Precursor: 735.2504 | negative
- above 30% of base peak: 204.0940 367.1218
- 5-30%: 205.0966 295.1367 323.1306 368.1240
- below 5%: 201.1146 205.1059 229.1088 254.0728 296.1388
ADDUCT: [2M-H]-
FORMULA: C19H17FN4O3
PRECURSOR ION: C38H33F2N8O6-
NAME: 2-[1-(3-fluorophenyl)-5-(propan-2-yl)-1H-1,2,4-triazole-3-amido]benzoic acid
SMILES: CC(C)c1nc(C(=O)Nc2ccccc2C(=O)O)nn1-c1cccc(F)c1
INSTRUMENT: Bruker timsTOF Pro 2
COLLISION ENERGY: 60 eV
CCS: 253.9
